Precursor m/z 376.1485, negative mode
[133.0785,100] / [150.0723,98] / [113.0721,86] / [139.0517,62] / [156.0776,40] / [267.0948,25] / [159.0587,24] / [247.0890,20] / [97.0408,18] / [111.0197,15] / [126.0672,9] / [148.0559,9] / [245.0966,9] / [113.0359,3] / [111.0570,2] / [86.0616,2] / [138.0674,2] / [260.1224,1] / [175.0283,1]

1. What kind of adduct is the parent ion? [M+HCOO]-
2. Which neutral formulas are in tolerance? C15H20F3N3O2 (-1.4 ppm), C10H23F2N5O3S (+4.0 ppm), C21H18FN3 (+5.5 ppm), C13H22FN5O2S (+7.5 ppm), C17H21N3O4 (-8.8 ppm); 40 CHNOPSFCl formulas within 10 ppm
3. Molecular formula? C15H20F3N3O2
4. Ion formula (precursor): C16H21F3N3O4-
5. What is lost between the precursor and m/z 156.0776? C10H11F3O2
6. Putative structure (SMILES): CC(NC(=O)NCC(C)c1ccc(F)cc1F)C(=O)NCCF
7. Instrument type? Bruker timsTOF Pro 2
8. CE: 40 eV
9. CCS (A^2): 183.3
